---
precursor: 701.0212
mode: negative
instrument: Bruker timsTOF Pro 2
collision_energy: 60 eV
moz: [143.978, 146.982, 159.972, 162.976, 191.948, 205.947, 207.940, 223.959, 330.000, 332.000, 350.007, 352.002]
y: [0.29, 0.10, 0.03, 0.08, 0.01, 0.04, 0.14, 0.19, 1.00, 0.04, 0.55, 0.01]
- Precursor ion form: [2M-H]-
- Neutral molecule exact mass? 351.0144
- Assigned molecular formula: C13H12ClF2NO4S
- Fragmentation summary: 146.982 C6H2ClF2-
- Rings/DBs: 7
- Structure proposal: O=C(O)C1CC2CCC1N2S(=O)(=O)c1c(Cl)ccc(F)c1F
